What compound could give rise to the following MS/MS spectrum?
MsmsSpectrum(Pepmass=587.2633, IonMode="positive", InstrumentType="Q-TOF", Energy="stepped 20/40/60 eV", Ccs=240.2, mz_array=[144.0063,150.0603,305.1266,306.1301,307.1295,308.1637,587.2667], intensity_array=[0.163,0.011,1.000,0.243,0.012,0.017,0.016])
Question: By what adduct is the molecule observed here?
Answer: [2M+Na]+
Question: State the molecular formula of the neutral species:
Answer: C17H18N2O2
Question: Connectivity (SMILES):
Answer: c1(C(=O)N2CCC(c3ccccc3)CC2)cccnc1O
Question: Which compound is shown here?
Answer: 3-(4-phenylpiperidine-1-carbonyl)pyridin-2-ol
